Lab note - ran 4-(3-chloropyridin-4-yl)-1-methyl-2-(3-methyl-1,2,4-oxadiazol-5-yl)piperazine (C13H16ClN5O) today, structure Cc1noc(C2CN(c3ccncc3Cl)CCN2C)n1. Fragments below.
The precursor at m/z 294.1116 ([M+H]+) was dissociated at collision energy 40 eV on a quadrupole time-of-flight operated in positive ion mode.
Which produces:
82.066 510 C5H8N+
83.063 133
114.011 144 C5H5ClN+
127.019 189
129.022 534 C5H6ClN2+
133.075 148 C8H9N2+
141.022 999 C6H6ClN2+
146.073 243
155.038 226 C7H8ClN2+
167.037 218 C8H8ClN2+
174.103 231 C10H12N3+
210.080 797 C10H13ClN3+
Collision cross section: 163.6
